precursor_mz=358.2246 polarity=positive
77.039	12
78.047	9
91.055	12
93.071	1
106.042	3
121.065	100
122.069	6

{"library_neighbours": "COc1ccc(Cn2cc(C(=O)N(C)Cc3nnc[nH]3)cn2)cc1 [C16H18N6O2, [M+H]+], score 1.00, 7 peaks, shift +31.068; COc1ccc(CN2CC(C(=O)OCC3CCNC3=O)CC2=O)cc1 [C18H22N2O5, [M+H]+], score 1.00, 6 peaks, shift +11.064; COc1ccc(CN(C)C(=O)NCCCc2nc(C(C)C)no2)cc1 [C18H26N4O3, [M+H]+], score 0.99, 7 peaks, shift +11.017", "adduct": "[M+H]+", "formula": "C19H27N5O2", "fragments": "121.065 C8H9O+; 91.055 C7H7+; 78.047 C6H6+; 77.039 C6H5+", "groups": "methoxy; urea; benzene ring", "name": "N-{1-[(4-methoxyphenyl)methyl]-1H-1,2,4-triazol-3-yl}-2,6-dimethylazepane-1-carboxamide", "smiles": "COc1ccc(Cn2cnc(NC(=O)N3CC(C)CCCC3C)n2)cc1", "instrument": "Bruker timsTOF Pro 2", "collision_energy": "60 eV", "ccs": "195.6"}
